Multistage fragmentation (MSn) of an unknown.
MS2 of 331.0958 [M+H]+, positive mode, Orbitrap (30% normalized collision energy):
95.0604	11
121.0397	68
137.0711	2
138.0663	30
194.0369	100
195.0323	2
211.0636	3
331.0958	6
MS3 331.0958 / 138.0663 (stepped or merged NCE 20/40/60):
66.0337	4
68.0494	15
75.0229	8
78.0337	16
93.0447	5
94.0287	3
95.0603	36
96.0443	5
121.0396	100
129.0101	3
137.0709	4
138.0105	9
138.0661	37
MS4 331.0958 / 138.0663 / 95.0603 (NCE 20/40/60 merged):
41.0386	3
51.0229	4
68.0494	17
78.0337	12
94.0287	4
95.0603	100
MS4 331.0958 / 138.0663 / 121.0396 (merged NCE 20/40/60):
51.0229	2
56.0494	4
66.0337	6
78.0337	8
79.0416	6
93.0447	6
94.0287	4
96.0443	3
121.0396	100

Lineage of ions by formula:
C16H16ClN4O2+, minus C10H8ClNO gives C6H8N3O+, minus CHNO gives C5H7N2+
C16H16ClN4O2+, minus C10H8ClNO gives C6H8N3O+, minus H3N gives C6H5N2O+
formula	C16H15ClN4O2
smiles	c1(NC(=O)NC2CC(=O)N(c3ccc(Cl)cc3)C2)cccnc1
